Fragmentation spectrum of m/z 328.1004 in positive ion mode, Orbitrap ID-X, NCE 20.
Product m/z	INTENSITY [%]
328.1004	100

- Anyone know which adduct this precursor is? [M+H]+
- what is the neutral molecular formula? C16H11F2N5O
- What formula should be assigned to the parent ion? C16H12F2N5O+
